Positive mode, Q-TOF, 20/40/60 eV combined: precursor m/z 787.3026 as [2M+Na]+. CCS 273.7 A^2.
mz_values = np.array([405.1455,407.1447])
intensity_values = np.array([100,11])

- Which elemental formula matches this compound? C18H26N2O5S
- Determine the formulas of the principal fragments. 405.1455 C18H26N2NaO5S+
